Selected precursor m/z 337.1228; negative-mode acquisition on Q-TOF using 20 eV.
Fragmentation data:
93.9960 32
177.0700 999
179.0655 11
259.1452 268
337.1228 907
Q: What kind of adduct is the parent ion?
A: [M-H-H2O]-
Q: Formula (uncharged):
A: C16H24N2O5S
Q: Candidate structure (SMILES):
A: COC(=O)c1ccc(CN(C)S(=O)(=O)N2CC(C)OC(C)C2)cc1
